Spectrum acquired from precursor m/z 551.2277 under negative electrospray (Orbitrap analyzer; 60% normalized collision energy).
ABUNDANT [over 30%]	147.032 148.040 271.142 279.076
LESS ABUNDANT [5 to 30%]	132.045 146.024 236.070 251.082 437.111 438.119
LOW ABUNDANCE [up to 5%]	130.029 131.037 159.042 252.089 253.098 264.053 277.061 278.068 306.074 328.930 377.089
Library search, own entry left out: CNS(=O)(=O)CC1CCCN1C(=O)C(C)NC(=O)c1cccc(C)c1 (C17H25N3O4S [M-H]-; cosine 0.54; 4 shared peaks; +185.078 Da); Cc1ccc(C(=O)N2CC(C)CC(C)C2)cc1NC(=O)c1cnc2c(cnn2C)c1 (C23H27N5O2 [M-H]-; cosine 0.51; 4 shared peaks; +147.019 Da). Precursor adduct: [M-H]-. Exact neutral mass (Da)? 552.2348. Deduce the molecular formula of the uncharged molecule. C30H31F3N4O3. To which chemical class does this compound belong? Anilides. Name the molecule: DDR1-IN-1. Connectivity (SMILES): CCN1CCN(Cc2ccc(C(=O)Nc3ccc(C)c(Oc4ccc5c(c4)CC(=O)N5)c3)cc2C(F)(F)F)CC1.
